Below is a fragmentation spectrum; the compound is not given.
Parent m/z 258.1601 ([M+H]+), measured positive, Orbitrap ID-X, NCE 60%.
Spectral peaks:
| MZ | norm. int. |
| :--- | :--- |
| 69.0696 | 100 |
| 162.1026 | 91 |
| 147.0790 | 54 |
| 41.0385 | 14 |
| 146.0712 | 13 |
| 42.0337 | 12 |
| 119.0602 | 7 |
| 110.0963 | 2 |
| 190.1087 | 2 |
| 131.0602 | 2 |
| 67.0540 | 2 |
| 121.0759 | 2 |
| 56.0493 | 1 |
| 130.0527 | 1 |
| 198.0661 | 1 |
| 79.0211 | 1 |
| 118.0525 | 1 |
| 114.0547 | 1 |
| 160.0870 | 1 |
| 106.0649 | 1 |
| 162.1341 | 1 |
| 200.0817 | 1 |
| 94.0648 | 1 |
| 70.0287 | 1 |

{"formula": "C15H19N3O", "smiles": "CN(C(=O)C1CCCC1)c1nc2ccccc2n1C", "name": "N-methyl-N-(1-methyl-1H-1,3-benzodiazol-2-yl)cyclopentanecarboxamide"}
